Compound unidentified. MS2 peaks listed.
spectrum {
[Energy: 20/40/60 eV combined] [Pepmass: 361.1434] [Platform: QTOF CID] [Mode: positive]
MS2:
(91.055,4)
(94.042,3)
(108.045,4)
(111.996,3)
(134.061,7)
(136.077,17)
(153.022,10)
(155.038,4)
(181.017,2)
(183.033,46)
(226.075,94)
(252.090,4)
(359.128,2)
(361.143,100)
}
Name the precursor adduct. [M+H]+. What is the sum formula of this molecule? C18H21ClN4O2. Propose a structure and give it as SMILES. CN(C)C(=O)c1cnc(N2CCN(c3ccc(O)cc3)CC2)c(Cl)c1.
